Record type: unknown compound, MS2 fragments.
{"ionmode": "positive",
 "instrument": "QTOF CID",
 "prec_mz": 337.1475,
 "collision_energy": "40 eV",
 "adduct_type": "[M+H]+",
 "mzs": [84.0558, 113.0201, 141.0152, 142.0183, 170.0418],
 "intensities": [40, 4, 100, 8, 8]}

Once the [M+H]+ adduct is accounted for, M = 337.1475 - 1.0073 = 336.1402 Da.
Accurate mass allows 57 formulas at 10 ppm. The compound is C16H18F2N4O2 (+1.3 ppm, 9 rings plus double bonds).
Going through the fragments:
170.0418 C8H6F2NO+, loss of C8H13N3O
141.0152 C7H3F2O+, loss of C9H16N4O
113.0201 C6H3F2+, loss of C10H16N4O2
84.0558 C3H6N3+, loss of C13H13F2NO2
Substructures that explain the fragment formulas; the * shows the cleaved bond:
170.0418 *CNC(=O)c1cc(F)cc(F)c1
141.0152 *C(=O)c1cc(F)cc(F)c1
113.0201 *c1cc(F)cc(F)c1
84.0558 *Nc1cnn(*)c1
Top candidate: N-(1-tert-butyl-1H-pyrazol-4-yl)-2-[(3,5-difluorophenyl)formamido]acetamide, C16H18F2N4O2, SMILES CC(C)(C)n1cc(NC(=O)CNC(=O)c2cc(F)cc(F)c2)cn1
